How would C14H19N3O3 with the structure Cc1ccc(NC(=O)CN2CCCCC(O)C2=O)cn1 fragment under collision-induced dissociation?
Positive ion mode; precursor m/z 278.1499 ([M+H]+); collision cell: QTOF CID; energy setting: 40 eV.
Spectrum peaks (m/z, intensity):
<mzs>109.076 114.091 85.065 142.087 70.066 135.056 96.081 121.076</mzs>
<intensities>100 96 20 14 12 9 8 8</intensities>
<label>"C6H9N2+" "C6H12NO+" "C5H9O+" "C7H12NO2+" "C4H8N+" "C7H7N2O+" "C6H10N+" "C7H9N2+"</label>
